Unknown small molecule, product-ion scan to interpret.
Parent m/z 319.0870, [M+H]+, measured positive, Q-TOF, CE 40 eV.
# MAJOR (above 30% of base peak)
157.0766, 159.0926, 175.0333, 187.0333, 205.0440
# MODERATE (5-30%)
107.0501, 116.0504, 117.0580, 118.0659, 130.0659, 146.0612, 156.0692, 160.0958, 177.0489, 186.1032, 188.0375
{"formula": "C14H14N4O3S", "smiles": "C(c1noc(C)n1)S(=O)(=O)c1nccn1-c1ccccc1C"}
